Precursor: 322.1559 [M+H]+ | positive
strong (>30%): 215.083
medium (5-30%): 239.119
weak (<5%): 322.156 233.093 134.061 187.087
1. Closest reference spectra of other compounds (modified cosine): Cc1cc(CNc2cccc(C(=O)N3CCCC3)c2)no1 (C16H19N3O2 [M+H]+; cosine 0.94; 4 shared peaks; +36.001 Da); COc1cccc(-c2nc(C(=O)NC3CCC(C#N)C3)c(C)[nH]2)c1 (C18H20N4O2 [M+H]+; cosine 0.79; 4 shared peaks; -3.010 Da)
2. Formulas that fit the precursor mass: C14H22F3N3S (-0.1 ppm), C19H19N3O2 (+2.8 ppm), C12H16FN9O (+7.6 ppm), C24H19N (-9.7 ppm); 34 CHNOPSFCl formulas within 10 ppm
3. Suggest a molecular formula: C19H19N3O2
4. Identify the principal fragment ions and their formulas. 239.119 C15H15N2O+, 215.083 C12H11N2O2+
5. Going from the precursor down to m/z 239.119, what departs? C4H5NO
6. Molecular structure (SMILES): Cc1cc(CNc2cccc(C(=O)N(C)c3ccccc3)c2)no1
7. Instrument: Bruker timsTOF Pro 2
8. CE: 20 eV
9. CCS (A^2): 175.2
